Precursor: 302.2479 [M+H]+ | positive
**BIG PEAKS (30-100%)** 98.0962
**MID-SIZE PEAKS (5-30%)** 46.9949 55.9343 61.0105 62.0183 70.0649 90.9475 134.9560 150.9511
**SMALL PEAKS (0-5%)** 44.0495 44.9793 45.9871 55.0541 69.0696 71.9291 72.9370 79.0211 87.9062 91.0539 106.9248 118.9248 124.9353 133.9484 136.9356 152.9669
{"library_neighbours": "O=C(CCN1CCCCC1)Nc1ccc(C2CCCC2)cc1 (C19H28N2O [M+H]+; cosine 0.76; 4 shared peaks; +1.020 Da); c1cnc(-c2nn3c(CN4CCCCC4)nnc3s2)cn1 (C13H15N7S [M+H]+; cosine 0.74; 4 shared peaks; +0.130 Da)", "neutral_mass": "301.2406", "formula": "C20H31NO", "rdbe": "6", "class": "Organic nitrogen compounds > Organonitrogen compounds > Amines", "smiles": "OC(CCN1CCCCC1)(c1ccccc1)C1CCCCC1", "name": "trihexyphenidyl", "instrument": "Orbitrap ID-X", "collision_energy": "60% (normalized)"}
